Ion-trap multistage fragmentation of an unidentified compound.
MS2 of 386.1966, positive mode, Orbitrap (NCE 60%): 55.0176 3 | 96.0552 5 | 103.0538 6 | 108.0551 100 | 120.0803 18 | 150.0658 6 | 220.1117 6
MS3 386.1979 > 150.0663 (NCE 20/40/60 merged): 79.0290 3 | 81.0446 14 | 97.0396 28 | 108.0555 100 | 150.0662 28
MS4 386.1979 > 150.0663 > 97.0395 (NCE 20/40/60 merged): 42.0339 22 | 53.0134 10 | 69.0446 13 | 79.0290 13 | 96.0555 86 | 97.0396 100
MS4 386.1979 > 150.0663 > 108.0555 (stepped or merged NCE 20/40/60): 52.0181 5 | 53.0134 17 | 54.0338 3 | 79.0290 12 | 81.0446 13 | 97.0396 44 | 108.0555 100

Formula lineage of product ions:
C23H24N5O+ -(C16H16N2)-> C7H8N3O+ -(C3H3N)-> C4H5N2O+
C23H24N5O+ -(C16H16N2)-> C7H8N3O+ -(C2H2O)-> C5H6N3+
{"adduct": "[M+H]+", "formula": "C23H23N5O", "smiles": "n1cccnc1NCCC(=O)NCC(c1ccccc1)c1c[nH]c2ccccc12"}
